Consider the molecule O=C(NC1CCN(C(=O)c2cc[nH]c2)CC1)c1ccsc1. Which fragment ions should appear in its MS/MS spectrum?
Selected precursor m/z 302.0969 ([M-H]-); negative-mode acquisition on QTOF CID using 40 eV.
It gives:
82.997 100 <C4H3S->
209.075 42 <C10H13N2OS->
218.093 13 <C11H12N3O2->
125.072 5 <C6H9N2O->
175.087 5 <C10H11N2O->
Ion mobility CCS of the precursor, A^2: 169.4
